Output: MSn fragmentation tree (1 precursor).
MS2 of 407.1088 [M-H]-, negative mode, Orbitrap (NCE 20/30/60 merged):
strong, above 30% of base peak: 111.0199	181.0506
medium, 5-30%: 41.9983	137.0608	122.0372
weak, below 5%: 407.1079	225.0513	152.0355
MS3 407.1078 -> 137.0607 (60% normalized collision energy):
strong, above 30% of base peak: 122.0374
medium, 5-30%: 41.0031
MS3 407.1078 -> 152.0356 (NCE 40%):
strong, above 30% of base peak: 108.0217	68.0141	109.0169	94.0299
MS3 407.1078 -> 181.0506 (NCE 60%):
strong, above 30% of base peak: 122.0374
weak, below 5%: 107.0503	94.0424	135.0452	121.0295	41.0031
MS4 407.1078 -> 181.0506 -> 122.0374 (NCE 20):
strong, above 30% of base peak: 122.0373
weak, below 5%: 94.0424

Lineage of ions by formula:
C18H19N2O9- -(C10H10N2O7)-> C8H9O2-
C18H19N2O9- -(C11H13NO6)-> C7H6NO3-
C18H19N2O9- -(C9H10N2O5)-> C9H9O4- -(C2H3O2)-> C7H6O2-
Formula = C18H20N2O9
Class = Nucleosides, nucleotides, and analogues > Pyrimidine nucleosides
Np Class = Carbohydrates; Nucleosides
Smiles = COc1cc(O)cc(C)c1C(=O)OC1C(CO)OC(n2ccc(=O)[nH]c2=O)C1O
Name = Kipukasin I
